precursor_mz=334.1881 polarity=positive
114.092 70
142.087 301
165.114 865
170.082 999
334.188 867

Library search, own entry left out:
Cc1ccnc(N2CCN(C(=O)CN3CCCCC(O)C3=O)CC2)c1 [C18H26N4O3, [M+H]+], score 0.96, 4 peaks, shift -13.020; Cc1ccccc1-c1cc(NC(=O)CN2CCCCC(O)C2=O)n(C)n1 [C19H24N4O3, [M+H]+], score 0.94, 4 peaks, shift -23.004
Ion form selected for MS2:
[M+H]+
Which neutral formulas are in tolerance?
C16H23N5O3 (+2.2 ppm), C11H24ClN9O (+4.8 ppm), C15H27NO7 (+6.2 ppm); 23 CHNOPSFCl formulas within 10 ppm
What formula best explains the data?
C16H23N5O3
Formula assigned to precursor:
C16H24N5O3+
Fragment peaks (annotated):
170.082 C8H12NO3+, 165.114 C8H13N4+, 142.087 C7H12NO2+
Present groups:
amide, lactam, alcohol, piperazine
Give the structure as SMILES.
O=C(CN1CCCCC(O)C1=O)N1CCN(c2cccnn2)CC1
Which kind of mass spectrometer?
Bruker timsTOF Pro 2
CE:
20 eV
CCS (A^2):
169.9
